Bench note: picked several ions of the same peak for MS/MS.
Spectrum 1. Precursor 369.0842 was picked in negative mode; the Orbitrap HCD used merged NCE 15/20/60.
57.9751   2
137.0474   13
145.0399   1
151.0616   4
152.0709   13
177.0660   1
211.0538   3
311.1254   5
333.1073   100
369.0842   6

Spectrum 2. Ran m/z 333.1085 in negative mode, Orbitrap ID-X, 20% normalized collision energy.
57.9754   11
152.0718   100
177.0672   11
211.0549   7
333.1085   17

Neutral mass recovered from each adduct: 334.1148 from 369.0842 as [M+Cl]-; 334.1158 from 333.1085 as [M-H]-.
- Which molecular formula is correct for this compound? C17H19FN2O2S
- Major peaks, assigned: from the [M-H]- precursor, 211.0549 C9H11N2O2S-, 152.0718 C8H10NO2-, 57.9754 CNS-
- Structure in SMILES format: COc1cc(NC(=S)NCCc2ccc(F)cc2)cc(OC)c1
